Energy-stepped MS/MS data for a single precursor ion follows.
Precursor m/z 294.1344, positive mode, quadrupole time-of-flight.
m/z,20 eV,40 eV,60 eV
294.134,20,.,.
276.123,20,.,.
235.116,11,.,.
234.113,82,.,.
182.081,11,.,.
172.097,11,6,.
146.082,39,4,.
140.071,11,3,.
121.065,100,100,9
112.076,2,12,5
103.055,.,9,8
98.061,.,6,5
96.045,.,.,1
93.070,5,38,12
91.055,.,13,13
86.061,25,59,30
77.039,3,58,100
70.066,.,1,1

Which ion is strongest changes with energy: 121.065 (C8H9O+) at the low end, 77.039 (C6H5+) at the high end.
Question: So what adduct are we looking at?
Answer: [M+H]+
Question: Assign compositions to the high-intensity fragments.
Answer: 276.123 C15H18NO4+; 234.113 C13H16NO3+; 182.081 C9H12NO3+; 172.097 C8H14NO3+; 146.082 C6H12NO3+; 140.071 C7H10NO2+; 121.065 C8H9O+; 112.076 C6H10NO+
Question: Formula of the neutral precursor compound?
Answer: C15H19NO5
Question: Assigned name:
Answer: 2-[4-(2-phenoxypropanoyl)morpholin-3-yl]acetic acid
Question: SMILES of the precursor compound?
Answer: CC(Oc1ccccc1)C(=O)N1CCOCC1CC(=O)O
